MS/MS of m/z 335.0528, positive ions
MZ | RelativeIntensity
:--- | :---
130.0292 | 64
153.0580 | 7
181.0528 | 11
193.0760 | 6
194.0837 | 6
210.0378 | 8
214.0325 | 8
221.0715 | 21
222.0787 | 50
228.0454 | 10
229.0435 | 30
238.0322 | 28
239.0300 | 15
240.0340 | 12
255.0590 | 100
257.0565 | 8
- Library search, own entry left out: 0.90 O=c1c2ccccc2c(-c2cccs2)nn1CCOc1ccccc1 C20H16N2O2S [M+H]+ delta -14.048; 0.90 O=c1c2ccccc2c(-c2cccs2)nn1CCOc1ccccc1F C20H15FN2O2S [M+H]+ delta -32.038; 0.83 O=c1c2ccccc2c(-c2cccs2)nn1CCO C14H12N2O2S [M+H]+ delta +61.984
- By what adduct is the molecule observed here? [M+H]+
- Formulas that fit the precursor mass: C7H7F5N6O4 (+1.9 ppm), C15H14N2O3S2 (+2.8 ppm), C9H11ClN6O6 (+8.0 ppm), C17H10ClF3N2 (-8.8 ppm); 112 CHNOPSFCl formulas within 10 ppm
- Provide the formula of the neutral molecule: C15H14N2O3S2
- Proposed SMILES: CS(=O)(=O)CCn1nc(-c2cccs2)c2ccccc2c1=O
- MS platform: Bruker timsTOF Pro 2
- Energy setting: 40 eV
- CCS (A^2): 169.9
